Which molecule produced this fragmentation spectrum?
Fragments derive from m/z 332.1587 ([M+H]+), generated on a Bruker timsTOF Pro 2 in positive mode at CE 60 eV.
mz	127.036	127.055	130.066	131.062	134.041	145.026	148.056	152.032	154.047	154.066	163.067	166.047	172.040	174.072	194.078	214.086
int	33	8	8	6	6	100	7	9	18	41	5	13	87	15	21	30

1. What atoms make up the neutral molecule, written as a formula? C15H20F3N3O2
2. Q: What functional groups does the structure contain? alcohol; aniline nitrogen; urea; benzene ring; pyrrolidine; trifluoromethyl
3. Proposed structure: CC(O)CNC(=O)NC1CCN(c2ccccc2C(F)(F)F)C1
